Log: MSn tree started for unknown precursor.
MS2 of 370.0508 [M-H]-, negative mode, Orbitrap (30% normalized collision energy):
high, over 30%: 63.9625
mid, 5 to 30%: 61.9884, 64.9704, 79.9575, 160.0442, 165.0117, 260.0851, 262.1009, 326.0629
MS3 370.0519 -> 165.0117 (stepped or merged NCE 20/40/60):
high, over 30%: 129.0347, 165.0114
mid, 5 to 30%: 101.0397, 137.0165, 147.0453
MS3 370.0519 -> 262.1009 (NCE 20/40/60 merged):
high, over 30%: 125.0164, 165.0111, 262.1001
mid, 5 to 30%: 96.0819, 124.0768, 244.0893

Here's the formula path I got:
C16H17ClNO5S- -(C7H11NO4S)-> C9H6ClO-
C16H17ClNO5S- -(CO4S)-> C15H17ClNO-
{"formula": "C16H18ClNO5S", "name": "2-[3-(2-chlorophenyl)propanoyl]-5,5-dioxo-5lambda6-thia-2-azaspiro[3.4]octane-8-carboxylic acid", "smiles": "O=C(O)C1CCS(=O)(=O)C12CN(C(=O)CCc1ccccc1Cl)C2"}
